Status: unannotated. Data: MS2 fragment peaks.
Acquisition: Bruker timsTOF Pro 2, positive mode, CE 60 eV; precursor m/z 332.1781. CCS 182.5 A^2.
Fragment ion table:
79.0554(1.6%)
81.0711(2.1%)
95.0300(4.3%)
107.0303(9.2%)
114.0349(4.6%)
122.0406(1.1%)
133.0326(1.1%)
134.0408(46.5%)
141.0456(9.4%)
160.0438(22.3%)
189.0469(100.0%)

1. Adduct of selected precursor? [M+H]+
2. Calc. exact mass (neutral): 331.1696
3. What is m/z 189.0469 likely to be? C10H6FN2O+
4. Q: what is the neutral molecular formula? C18H22FN3O2
5. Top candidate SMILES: O=C(NCC1(CCO)CCCC1)c1ccn(-c2cccc(F)c2)n1
